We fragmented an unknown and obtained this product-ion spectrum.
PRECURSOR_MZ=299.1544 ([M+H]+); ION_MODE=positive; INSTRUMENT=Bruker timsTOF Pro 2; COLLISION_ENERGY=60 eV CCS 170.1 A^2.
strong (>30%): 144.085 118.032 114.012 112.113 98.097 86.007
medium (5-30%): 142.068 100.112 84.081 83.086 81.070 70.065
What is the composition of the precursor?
C13H23N4O2S+
Major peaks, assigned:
144.085 C7H14NS+, 112.113 C7H14N+, 98.097 C6H12N+
Going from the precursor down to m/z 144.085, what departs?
C6H9N3O2
Which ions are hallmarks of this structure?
84.081 = tetrahydropyridinium (piperidine type)
Anyone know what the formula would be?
C13H22N4O2S
Structural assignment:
C(Cn1cnnc1SCC(=O)N1CCCC(C)C1)OC
